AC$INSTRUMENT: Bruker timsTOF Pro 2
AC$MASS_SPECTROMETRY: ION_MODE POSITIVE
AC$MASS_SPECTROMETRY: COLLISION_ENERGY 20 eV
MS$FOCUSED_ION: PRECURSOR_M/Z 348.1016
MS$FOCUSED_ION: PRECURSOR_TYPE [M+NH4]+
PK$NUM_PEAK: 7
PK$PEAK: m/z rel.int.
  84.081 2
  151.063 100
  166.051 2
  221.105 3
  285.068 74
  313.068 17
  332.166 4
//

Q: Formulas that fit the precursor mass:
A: C16H14N2O4S (+1.0 ppm), C14H16F2N2OS2 (+1.7 ppm), C8H14Cl2F2N8 (-2.7 ppm); 92 CHNOPSFCl formulas within 10 ppm
Q: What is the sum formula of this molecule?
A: C16H14N2O4S
Q: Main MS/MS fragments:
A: 285.068 C15H13N2O2S+; 151.063 C8H9NO2+
Q: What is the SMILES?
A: Cc1ccc(C#N)cc1S(=O)(=O)Nc1cccc(CC(=O)O)c1
Q: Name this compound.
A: 2-[3-(5-cyano-2-methylbenzenesulfonamido)phenyl]acetic acid
